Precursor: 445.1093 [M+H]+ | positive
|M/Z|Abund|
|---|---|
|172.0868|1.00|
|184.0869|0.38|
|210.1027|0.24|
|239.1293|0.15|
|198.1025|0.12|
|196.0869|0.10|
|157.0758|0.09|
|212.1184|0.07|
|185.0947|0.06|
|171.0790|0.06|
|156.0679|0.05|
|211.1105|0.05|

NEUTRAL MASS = 444.1023
FORMULA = C21H21ClN4O3S
GROUPS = methoxy, sulfonamide, benzene ring, piperazine, aryl chloride
SMILES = COc1ccc(Cl)cc1S(=O)(=O)N1CCN(c2ccc(-c3ccccc3)nn2)CC1
INSTRUMENT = Orbitrap ID-X
COLLISION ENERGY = NCE 60%
